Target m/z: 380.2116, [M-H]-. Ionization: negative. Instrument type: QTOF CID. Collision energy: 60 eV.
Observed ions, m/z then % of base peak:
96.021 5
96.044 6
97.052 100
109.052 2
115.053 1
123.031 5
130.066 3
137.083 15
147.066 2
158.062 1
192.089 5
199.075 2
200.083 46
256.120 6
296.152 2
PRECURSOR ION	C21H26N5O2-
FRAGMENTS	256.120 C13H14N5O-, 137.083 C6H9N4-, 97.052 C3H5N4-
FORMULA	C21H27N5O2
SMILES	Cc1nnc(NC(=O)C2Cc3ccccc3CN2C(=O)CC(C)C)n1C1CC1
